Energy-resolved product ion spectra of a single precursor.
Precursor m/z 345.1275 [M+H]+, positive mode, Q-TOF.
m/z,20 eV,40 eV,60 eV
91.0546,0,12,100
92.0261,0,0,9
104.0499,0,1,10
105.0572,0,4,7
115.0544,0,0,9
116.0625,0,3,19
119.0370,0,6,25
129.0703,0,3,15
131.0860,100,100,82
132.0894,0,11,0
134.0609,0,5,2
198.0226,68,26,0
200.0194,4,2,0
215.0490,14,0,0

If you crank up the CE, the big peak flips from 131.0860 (C10H11+) to 91.0546 (C7H7+).
Product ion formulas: 198.0226 C8H8NO3S+; 131.0860 C10H11+; 129.0703 C10H9+; 119.0370 C7H5NO+; 116.0625 C9H8+; 104.0499 C7H6N+; 91.0546 C7H7+
Give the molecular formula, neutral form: C18H20N2O3S
Name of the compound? 2-methanesulfonamido-N-(1,2,3,4-tetrahydronaphthalen-1-yl)benzamide
Molecular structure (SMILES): CS(=O)(=O)Nc1ccccc1C(=O)NC1CCCc2ccccc21
